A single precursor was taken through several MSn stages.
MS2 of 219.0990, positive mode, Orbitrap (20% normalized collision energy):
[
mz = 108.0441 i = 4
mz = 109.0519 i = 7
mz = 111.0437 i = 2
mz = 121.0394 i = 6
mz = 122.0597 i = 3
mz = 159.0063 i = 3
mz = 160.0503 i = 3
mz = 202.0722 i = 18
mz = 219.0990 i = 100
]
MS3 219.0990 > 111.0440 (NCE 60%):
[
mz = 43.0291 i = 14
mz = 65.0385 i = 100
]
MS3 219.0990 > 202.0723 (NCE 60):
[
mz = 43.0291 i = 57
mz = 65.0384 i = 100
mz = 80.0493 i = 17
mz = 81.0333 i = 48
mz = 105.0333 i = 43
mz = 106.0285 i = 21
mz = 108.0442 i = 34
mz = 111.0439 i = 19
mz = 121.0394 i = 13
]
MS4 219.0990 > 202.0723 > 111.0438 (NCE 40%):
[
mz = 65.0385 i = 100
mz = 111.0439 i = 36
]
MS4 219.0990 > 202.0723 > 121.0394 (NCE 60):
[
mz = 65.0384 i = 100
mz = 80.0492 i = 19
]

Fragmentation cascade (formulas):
C9H11N6O+ -(H3N)-> C9H8N5O+ -(C3H3N3)-> C6H5N2O+
The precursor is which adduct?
[M+H]+
Molecular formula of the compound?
C9H10N6O
Structure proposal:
Nc1n[nH]c(N)c1N=Nc1ccc(O)cc1
